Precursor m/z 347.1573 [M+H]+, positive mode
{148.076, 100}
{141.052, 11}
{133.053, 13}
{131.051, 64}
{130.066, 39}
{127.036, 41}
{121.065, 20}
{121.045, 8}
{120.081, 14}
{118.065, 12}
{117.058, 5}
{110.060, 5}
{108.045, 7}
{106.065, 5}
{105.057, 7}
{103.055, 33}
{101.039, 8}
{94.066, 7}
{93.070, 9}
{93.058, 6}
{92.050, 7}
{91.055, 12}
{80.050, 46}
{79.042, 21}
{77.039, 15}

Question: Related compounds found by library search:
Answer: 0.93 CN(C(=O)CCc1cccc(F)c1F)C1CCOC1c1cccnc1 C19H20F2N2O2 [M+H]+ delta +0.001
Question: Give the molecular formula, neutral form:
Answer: C19H20F2N2O2
Question: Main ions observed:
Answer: 148.076 C9H10NO+; 130.066 C9H8N+; 127.036 C7H5F2+; 121.065 C8H9O+; 103.055 C8H7+; 80.050 C5H6N+; 79.042 C5H5N+; 77.039 C6H5+
Question: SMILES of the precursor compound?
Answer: CN(C(=O)CCc1ccc(F)cc1F)C1CCOC1c1cccnc1
Question: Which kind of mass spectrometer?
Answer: Bruker timsTOF Pro 2
Question: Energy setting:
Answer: 60 eV
Question: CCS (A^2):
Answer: 172.6
